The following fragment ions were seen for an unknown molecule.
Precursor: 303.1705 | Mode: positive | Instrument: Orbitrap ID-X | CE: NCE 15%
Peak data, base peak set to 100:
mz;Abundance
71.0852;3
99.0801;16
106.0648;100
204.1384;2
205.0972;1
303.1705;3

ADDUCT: [M+H]+
FORMULA: C17H22N2O3
GROUPS: amide; imide; benzene ring
SMILES: CCCCCC(=O)N(CN1C(=O)CCC1=O)c1ccccc1
